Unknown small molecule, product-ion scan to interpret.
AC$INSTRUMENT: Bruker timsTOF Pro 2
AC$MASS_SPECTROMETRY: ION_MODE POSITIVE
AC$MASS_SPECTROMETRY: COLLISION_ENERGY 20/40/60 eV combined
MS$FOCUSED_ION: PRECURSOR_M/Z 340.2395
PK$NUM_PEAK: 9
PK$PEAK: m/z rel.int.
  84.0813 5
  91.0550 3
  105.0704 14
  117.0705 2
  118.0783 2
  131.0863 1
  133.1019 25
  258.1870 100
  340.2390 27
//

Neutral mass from [M+H]+: 340.2395 - 1.0073 = 339.2322 Da.
Entry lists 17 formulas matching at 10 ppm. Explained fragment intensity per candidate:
C18H30FN3O2 +0.1 ppm, 34%
C19H34NO2P -1.5 ppm, 34%
C21H29N3O +3.4 ppm, 100%
C14H26FN9 +8.0 ppm, 34%
Anyone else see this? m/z 258.1870 fits C17H24NO+ from C21H29N3O but nothing from C14H26FN9.
Scoring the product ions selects C21H29N3O (mass error +3.4 ppm, RDBE 9).
Peak-by-peak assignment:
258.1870 C17H24NO+, loss of C4H6N2
133.1019 C10H13+, loss of C11H17N3O
105.0704 C8H9+, loss of C13H21N3O
84.0813 C5H10N+, loss of C16H20N2O
Suggested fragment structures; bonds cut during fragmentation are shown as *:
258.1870 *CC1CCCN1C(=O)CCc1ccc(C(C)C)cc1
133.1019 *Cc1ccc(C(C)C)cc1
84.0813 *CC1CCCN1*
The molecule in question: 1-{2-[(2-methyl-1H-imidazol-1-yl)methyl]pyrrolidin-1-yl}-3-[4-(propan-2-yl)phenyl]propan-1-one (C21H29N3O), SMILES Cc1nccn1CC1CCCN1C(=O)CCc1ccc(C(C)C)cc1.
